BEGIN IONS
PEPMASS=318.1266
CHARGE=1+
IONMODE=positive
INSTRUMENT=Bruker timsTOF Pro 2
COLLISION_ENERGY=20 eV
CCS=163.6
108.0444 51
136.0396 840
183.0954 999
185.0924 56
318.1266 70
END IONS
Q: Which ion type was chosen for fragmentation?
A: [M+H]+
Q: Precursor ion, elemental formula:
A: C16H20N3O2S+
Q: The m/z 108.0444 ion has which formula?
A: C6H6NO+
Q: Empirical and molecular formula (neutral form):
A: C16H19N3O2S
Q: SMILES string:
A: Cc1csc(C2CCCN(C(=O)Cn3ccccc3=O)C2)n1
